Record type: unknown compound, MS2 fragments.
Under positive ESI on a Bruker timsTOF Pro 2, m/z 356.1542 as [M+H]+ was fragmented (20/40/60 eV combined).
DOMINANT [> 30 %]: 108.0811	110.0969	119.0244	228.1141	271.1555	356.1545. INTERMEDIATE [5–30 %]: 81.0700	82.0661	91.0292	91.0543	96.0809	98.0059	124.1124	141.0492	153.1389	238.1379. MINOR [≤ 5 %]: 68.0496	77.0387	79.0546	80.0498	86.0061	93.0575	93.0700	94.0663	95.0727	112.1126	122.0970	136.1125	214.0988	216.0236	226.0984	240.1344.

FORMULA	C18H21N5OS
SMILES	CN(Cc1nccs1)C1CC12CCN(C(=O)c1c[nH]c(C#N)c1)CC2
